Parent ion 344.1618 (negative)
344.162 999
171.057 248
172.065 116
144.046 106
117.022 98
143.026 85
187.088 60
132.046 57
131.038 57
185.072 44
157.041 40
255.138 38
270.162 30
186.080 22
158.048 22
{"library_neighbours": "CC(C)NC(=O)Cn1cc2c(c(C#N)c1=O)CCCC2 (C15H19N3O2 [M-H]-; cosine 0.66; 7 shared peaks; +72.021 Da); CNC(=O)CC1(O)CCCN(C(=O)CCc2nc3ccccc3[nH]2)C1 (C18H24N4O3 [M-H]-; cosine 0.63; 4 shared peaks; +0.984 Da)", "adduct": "[M-H]-", "neutral_mass": "345.1689", "candidate_formulas": "C18H23N3O4 (+0.6 ppm), C16H25F2N3OS (+1.3 ppm), C16H28NO5P (-4.2 ppm), C13H23F4N3O3 (+4.4 ppm); 48 CHNOPSFCl formulas within 10 ppm", "formula": "C18H23N3O4", "fragments": "187.088 C11H11N2O-; 172.065 C10H8N2O-; 171.057 C10H7N2O-; 144.046 C9H6NO-; 143.026 C8H3N2O-; 132.046 C8H6NO-; 131.038 C8H5NO-; 117.022 C7H3NO-", "smiles": "COc1ccc(CN2CCN(C3(C(=O)O)CCOC3)CC2)cc1C#N", "instrument": "Bruker timsTOF Pro 2", "collision_energy": "20/40/60 eV combined", "ccs": "193.8"}
